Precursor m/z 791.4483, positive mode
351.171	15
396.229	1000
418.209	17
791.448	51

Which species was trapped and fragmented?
[2M+H]+
Molecular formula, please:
C23H29N3O3
Ion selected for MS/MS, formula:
C46H59N6O6+
MS2 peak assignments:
396.229 C23H30N3O3+
Functional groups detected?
tertiary amine, urea, benzene ring, pyrrolidine
Structure, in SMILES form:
CN(C)Cc1ccc(CNC(=O)N2CCCC2c2cccc3c2OCCO3)cc1
Instrument:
Bruker timsTOF Pro 2
Which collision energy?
20 eV
CCS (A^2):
279.1
